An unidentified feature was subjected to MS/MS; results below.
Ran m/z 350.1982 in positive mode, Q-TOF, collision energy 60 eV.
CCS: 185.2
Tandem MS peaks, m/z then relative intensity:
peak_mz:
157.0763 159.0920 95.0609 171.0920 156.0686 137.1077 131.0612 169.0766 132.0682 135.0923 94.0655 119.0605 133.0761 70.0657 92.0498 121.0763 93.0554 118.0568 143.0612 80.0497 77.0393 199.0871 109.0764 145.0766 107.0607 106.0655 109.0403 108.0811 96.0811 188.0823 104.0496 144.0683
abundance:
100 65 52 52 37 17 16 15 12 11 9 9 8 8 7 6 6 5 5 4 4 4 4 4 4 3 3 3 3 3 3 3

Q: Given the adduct [M+H]+, what is the neutral mass? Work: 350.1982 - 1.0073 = 349.1909 Da.
The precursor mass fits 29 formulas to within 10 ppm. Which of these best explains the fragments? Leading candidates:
C17H24FN5O2 -1.4 ppm, 98%
C20H23N5O +1.9 ppm, 98%
C17H27N5OS -7.8 ppm, 99%
Parsimony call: C20H23N5O (+1.9 ppm, RDBE 12) beats C17H27N5OS, which covers the fragments equally but needs more heteroatom kinds.
My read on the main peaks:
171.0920 C11H11N2+, loss of C9H13N3O
169.0766 C11H9N2+, loss of C9H15N3O
159.0920 C10H11N2+, loss of C10H13N3O
157.0763 C10H9N2+, loss of C10H15N3O
156.0686 C10H8N2+, loss of C10H16N3O
137.1077 C8H13N2+, loss of C12H11N3O
132.0682 C8H8N2+, loss of C12H16N3O
131.0612 C8H7N2+, loss of C12H17N3O
95.0609 C5H7N2+, loss of C15H17N3O
Fragment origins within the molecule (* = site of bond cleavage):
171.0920 *Cn1c(C2CC2)nc2ccccc21
169.0766 *Cn1c(C2CC2)nc2ccccc21
159.0920 *n1c(C2CC2)nc2ccccc21
157.0763 *n1c(C2CC2)nc2ccccc21
Note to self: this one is Cn1cc(C2CCCN2C(=O)Cn2c(C3CC3)nc3ccccc32)cn1, C20H23N5O.
